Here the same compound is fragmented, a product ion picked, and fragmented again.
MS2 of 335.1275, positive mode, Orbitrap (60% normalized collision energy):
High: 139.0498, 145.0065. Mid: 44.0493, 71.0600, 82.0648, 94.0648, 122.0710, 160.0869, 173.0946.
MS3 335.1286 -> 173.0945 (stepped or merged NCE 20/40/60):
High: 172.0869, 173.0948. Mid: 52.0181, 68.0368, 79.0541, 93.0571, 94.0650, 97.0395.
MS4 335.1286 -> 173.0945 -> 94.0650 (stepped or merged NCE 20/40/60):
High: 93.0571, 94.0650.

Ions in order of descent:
C14H19N6O2S+ -(C4H8N3O2S)-> C10H11N3+ -(C4H3N2)-> C6H8N+
Q: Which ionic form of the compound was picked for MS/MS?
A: [M+H]+
Q: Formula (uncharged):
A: C14H18N6O2S
Q: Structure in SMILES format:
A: Cn1cc(S(=O)(=O)N2CC3CN(c4cnccn4)CC3C2)cn1
